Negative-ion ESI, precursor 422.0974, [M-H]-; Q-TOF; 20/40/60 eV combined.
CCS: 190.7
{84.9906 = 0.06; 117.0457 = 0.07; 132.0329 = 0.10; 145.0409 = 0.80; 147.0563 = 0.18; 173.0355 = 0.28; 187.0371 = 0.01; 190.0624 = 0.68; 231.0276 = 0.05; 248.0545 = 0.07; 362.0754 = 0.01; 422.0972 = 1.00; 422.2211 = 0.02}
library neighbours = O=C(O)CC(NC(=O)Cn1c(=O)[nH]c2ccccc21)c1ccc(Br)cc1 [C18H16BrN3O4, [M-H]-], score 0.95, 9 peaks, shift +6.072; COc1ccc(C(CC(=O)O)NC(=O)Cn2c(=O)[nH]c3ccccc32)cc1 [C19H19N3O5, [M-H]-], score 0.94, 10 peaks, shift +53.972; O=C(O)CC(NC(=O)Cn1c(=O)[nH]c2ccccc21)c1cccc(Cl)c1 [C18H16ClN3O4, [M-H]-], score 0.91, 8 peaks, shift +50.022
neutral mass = 423.1042
formula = C19H16F3N3O5
fragments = 248.0545 C10H9F3NO3-; 190.0624 C9H8N3O2-; 173.0355 C9H5N2O2-; 147.0563 C8H7N2O-; 145.0409 C8H5N2O-; 132.0329 C7H4N2O-; 117.0457 C7H5N2-; 84.9906 CF3O-
smiles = O=C(O)CC(NC(=O)Cn1c(=O)[nH]c2ccccc21)c1ccc(OC(F)(F)F)cc1
name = 3-[2-(2-oxo-2,3-dihydro-1H-1,3-benzodiazol-1-yl)acetamido]-3-[4-(trifluoromethoxy)phenyl]propanoic acid
